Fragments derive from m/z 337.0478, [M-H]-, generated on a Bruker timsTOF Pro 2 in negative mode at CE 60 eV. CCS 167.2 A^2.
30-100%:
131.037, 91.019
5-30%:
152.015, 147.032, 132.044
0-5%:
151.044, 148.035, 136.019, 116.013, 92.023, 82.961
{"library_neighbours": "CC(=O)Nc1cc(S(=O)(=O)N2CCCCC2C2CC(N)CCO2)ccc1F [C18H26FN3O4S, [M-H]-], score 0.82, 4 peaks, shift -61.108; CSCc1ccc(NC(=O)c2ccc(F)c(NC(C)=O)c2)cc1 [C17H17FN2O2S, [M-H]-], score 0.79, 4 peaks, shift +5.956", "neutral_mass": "338.0548", "formula": "C12H13F3N2O4S", "fragments": "131.037 C8H5NO-", "groups": "amide; sulfonamide; benzene ring; aryl fluoride", "smiles": "O=C(C)Nc1ccc(S(=O)(=O)N2CC(OC(F)F)C2)cc1F"}
